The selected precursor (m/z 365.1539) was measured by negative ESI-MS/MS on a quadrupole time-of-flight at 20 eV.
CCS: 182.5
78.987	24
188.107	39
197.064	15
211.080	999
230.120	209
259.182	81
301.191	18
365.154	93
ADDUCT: [M-H]-
NEUTRAL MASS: 366.1613
CANDIDATE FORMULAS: C18H26N2O4S (-0.4 ppm), C19H19FN6O (+2.0 ppm), C15H27FN2O5S (-3.5 ppm); 76 CHNOPSFCl formulas within 10 ppm
FORMULA: C18H26N2O4S
FRAGMENTS: 211.080 C11H15O2S-
SMILES: Cc1cc(C)c(C)c(S(=O)(=O)CC(=O)NCC(=O)N2CCCC2)c1C
